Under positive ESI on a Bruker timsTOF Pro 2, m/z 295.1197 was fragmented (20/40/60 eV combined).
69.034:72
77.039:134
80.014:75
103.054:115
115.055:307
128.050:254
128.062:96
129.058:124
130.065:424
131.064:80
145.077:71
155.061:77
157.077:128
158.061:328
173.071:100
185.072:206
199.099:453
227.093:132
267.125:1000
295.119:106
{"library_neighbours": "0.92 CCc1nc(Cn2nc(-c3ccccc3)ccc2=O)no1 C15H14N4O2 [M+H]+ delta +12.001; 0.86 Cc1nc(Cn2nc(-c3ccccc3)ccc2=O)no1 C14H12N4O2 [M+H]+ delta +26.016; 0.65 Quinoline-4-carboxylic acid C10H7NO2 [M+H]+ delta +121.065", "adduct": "[M+H]+", "candidate_formulas": "C10H20Cl2N6 (-0.8 ppm), C16H14N4O2 (+2.5 ppm), C12H22O6S (-4.4 ppm), C8H19ClN8S (-6.0 ppm), C12H20ClFN2O3 (-7.6 ppm); 34 CHNOPSFCl formulas within 10 ppm", "formula": "C16H14N4O2", "precursor_ion": "C16H15N4O2+", "rdbe": "12", "smiles": "O=c1ccc(-c2ccccc2)nn1Cc1noc(C2CC2)n1", "name": "2-[(5-cyclopropyl-1,2,4-oxadiazol-3-yl)methyl]-6-phenyl-2,3-dihydropyridazin-3-one"}
